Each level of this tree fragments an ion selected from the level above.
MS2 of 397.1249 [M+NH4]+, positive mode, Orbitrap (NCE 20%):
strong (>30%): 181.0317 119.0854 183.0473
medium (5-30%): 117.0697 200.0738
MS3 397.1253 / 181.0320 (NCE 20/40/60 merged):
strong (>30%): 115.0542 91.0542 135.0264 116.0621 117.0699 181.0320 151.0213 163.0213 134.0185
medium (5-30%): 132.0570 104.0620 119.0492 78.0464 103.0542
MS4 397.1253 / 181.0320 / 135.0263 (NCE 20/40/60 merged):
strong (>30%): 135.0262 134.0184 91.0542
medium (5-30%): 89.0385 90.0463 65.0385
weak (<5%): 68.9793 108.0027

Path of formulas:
C18H25N2O4S2+, minus C9H16N2O2S gives C9H9O2S+, minus CH2O2 gives C8H7S+
Formula	C18H21NO4S2
Smiles	Cc1ccc(CCS(=O)(=O)NC2CS(=O)(=O)Cc3ccccc32)cc1
